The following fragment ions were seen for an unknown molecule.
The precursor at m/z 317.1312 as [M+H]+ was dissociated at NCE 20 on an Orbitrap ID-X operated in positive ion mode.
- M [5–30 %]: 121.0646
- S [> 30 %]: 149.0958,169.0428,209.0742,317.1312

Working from [M+H]+: M = 317.1312 - 1.0073 = 316.1239 Da.
Exam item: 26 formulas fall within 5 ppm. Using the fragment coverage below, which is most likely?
C17H20N2O2S -2.0 ppm, 100%
C8H22FN6O2PS -2.3 ppm, 65%
C9H22ClFN6OS -2.9 ppm, 65%
C10H17FN8OS +2.9 ppm, 100%
Tied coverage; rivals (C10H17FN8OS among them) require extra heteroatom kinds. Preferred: C17H20N2O2S, -2.0 ppm, RDBE 9.
Consistent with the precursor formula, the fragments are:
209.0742 C10H13N2OS+, loss of C7H8O
169.0428 C7H9N2OS+, loss of C10H12O
149.0958 C10H13O+, loss of C7H8N2OS
121.0646 C8H9O+, loss of C9H12N2OS
The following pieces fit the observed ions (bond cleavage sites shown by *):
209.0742 *CCCSc1nc(=O)c2c([nH]1)CCC2
169.0428 *Sc1nc(=O)c2c([nH]1)CCC2
149.0958 *CCCOc1ccc(C)cc1
121.0646 *COc1ccc(C)cc1
The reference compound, Cc1ccc(OCCCSc2nc(=O)c3c([nH]2)CCC3)cc1, has the formula C17H20N2O2S.
